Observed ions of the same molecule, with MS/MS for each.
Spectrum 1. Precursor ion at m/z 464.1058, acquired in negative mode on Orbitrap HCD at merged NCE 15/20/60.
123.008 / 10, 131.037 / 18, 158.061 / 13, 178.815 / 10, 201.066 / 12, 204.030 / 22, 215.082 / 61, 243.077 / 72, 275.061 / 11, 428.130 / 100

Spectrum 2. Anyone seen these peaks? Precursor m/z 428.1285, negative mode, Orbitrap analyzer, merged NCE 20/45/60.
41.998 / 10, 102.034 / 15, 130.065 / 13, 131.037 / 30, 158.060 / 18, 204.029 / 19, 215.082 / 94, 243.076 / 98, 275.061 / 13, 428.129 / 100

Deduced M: 429.1364 from 464.1058 as [M+Cl]-, 429.1358 from 428.1285 as [M-H]-.
1. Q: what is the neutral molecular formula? C21H23N3O5S
2. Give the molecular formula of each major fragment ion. from the [M+Cl]- precursor, 428.130 C21H22N3O5S-; 243.077 C13H11N2O3-; 215.082 C12H11N2O2-; 201.066 C11H9N2O2-
3. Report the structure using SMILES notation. COc1ccc(-c2c(C)noc2NC(C)=O)cc1S(=O)(=O)N(C)c1ccc(C)cc1
4. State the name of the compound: N-(4-{4-METHOXY-3-[METHYL(4-METHYLPHENYL)SULFAMOYL]PHENYL}-3-METHYL-1,2-OXAZOL-5-YL)ACETAMIDE
